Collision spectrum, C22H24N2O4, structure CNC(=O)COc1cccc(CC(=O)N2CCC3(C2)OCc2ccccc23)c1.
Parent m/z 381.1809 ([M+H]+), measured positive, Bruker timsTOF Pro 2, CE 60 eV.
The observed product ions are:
77.0394; 0.11 [C6H5+] / 91.0548; 0.61 [C7H7+] / 93.0706; 0.14 [C7H9+] / 103.0548; 0.10 [C8H7+] / 107.0494; 0.94 [C7H7O+] / 115.0548; 0.21 [C9H7+] / 117.0697; 0.16 [C9H9+] / 121.0656; 0.36 [C8H9O+] / 127.0558; 0.12 [C10H7+] / 128.0628; 0.30 [C10H8+] / 129.0700; 1.00 [C10H9+] / 130.0648; 0.10 [C9H8N+] / 131.0859; 0.36 [C10H11+] / 141.0701; 0.12 [C11H9+] / 143.0732; 0.61 [C10H9N+] / 158.0968; 0.81 [C11H12N+]
